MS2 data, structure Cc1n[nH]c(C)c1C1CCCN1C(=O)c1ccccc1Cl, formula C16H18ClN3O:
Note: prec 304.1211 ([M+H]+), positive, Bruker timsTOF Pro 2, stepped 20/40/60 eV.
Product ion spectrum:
strong (>30%): 138.996
medium (5-30%): 111.000 208.053 304.121
weak (<5%): 75.023 149.108
CCS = 171.3
